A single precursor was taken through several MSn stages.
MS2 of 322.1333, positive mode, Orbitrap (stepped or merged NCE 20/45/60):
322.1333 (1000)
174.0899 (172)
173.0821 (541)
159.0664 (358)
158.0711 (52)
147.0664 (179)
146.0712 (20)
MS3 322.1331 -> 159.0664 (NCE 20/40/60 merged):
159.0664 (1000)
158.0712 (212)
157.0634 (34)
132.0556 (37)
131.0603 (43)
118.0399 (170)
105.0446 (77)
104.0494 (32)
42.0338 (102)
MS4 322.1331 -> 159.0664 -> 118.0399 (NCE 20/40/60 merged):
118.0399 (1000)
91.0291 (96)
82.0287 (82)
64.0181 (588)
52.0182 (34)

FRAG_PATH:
C14H20N5O2S+ -(C6H13NO2S)-> C8H7N4+ -(C2H3N)-> C6H4N3+
Which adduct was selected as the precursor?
[M+H]+
Molecular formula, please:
C14H19N5O2S
Annotated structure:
CN(CC1CN(c2ncnc3[nH]ccc23)C1)S(=O)(=O)C1CC1
